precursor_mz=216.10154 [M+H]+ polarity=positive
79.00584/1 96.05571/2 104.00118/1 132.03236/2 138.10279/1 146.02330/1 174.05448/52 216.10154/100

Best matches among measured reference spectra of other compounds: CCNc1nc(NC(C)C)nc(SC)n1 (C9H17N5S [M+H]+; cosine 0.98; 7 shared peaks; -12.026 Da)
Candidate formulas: C13H13NO2 (-1.7 ppm), C8H14ClN5 (+2.3 ppm), C8H13F4NO (+4.4 ppm); 5 CHNOPSFCl formulas within 5 ppm
Elemental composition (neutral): C8H14ClN5
Peak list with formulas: 174.05448 C5H9ClN5+
How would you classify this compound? Triazines / 1,3,5-triazines
Please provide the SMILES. CCNc1nc(Cl)nc(NC(C)C)n1
Identify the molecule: atrazine
Instrument: Orbitrap ID-X
Energy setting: 20% (normalized)
